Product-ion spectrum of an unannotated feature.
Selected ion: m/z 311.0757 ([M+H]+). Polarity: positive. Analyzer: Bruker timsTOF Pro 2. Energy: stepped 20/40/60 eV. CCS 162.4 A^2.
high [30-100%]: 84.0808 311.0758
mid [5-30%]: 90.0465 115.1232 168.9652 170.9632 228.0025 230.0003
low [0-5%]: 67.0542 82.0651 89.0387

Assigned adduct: [M+H]+. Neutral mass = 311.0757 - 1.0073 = 310.0684 Da.
The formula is C14H19BrN2O (+1.1 ppm, RDBE 6).
Assign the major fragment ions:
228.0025 C9H11BrNO+, loss of C5H9N
168.9652 C7H6Br+, loss of C7H14N2O
115.1232 C6H15N2+, loss of C8H5BrO
90.0465 C7H6+, loss of C7H14BrN2O
89.0387 C7H5+, loss of C7H15BrN2O
84.0808 C5H10N+, loss of C9H10BrNO; tetrahydropyridinium (piperidine type)
Bond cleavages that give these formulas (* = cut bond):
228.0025 *N(C)C(=O)Cc1ccccc1Br
168.9652 *Cc1ccccc1Br
115.1232 *N(C)C1CCNCC1
90.0465 *Cc1ccccc1*
Annotated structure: 2-(2-bromophenyl)-N-methyl-N-(piperidin-4-yl)acetamide (C14H19BrN2O), CN(C(=O)Cc1ccccc1Br)C1CCNCC1
